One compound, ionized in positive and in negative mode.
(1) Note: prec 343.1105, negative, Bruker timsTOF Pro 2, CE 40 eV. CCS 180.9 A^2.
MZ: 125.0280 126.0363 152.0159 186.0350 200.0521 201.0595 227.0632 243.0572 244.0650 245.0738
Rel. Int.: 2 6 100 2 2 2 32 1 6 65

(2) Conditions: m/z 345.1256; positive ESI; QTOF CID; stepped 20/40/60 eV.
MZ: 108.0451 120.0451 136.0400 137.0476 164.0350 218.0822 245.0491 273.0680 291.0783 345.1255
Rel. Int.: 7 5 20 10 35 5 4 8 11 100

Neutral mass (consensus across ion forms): 344.1178 from 343.1105 as [M-H]-, 344.1183 from 345.1256 as [M+H]+
Empirical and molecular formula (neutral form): C18H17FN2O4
Fragmentation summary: from the [M+H]+ precursor, 291.0783 C14H12FN2O4+; 273.0680 C14H10FN2O3+; 137.0476 C7H7NO2+
Proposed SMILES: O=C(O)c1cnc(C)c(C(=O)Nc2cc(F)ccc2OCC2CC2)c1
